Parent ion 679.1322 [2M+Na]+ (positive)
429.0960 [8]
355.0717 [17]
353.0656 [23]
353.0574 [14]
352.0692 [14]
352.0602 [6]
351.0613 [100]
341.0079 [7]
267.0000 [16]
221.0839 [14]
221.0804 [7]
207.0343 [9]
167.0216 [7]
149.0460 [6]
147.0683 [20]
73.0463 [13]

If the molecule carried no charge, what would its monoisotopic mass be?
328.0727
Elemental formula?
C16H13ClN4O2
Formula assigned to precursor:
C32H26Cl2N8NaO4+
Structure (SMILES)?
CC(=O)Nc1cc(Cl)ccc1NC(=O)c1cccc2cn[nH]c12
Instrument:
Bruker timsTOF Pro 2
Collision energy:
20/40/60 eV combined
CCS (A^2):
239.2
